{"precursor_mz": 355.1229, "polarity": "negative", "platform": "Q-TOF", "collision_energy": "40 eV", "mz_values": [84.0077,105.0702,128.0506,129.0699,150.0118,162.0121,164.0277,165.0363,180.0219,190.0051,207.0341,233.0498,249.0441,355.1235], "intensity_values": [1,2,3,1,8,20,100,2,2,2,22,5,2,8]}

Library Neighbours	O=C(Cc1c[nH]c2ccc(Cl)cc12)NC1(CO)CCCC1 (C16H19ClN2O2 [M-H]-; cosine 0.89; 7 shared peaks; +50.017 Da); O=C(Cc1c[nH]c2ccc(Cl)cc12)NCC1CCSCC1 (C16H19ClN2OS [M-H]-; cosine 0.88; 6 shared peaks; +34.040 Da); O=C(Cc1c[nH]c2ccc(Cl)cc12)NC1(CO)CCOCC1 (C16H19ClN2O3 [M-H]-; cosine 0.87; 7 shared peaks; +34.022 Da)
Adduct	[M-H]-
Neutral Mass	356.1292
Candidate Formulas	C20H21ClN2O2 (+2.9 ppm), C17H21FO7 (+8.6 ppm), C14H26Cl2N2O4 (+9.0 ppm); 81 CHNOPSFCl formulas within 10 ppm
Formula	C20H21ClN2O2
Groups	amide, alcohol, benzene ring, indole, aryl chloride
Smiles	Clc1ccc2[nH]cc(CC(=O)NC(CO)Cc3cccc(C)c3)c2c1
